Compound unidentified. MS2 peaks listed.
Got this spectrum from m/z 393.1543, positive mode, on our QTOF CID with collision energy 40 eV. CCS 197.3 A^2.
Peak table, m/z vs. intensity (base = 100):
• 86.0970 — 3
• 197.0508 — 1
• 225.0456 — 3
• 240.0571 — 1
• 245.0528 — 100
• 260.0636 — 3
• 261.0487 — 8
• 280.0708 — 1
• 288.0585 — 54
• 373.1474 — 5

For [M+H]+ the neutral molecule weighs 393.1543 - 1.0073 = 392.1470.
The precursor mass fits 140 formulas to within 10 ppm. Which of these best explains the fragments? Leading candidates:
C22H21FN4S -0.2 ppm, 100%
C14H17FN10O3 +0.3 ppm, 100%
C19H19F3N4O2 +2.6 ppm, 100%
No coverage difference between C19H19F3N4O2 and C22H21FN4S was observed; formula = C19H19F3N4O2 (+2.6 ppm, RDBE 11).
How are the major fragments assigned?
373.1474 C19H19F2N4O2+, loss of hydrogen fluoride (FH)
288.0585 C14H8F2N3O2+, loss of C5H12FN
Compound: FC(F)(F)c1ccccc1Oc1ccc(-c2noc(C(N)CC(C)C)n2)cn1; Formula: C19H19F3N4O2
